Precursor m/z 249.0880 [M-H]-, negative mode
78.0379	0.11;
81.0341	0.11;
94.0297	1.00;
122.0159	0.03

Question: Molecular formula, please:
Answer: C12H14N2O4
Question: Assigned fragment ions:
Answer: 94.0297 C5H4NO-, 81.0341 C5H5O-
Question: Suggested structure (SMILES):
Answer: O=C(O)C1CCN(C(=O)Cn2ccccc2=O)C1
Question: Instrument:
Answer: Bruker timsTOF Pro 2
Question: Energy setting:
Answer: 60 eV
Question: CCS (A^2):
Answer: 158.0
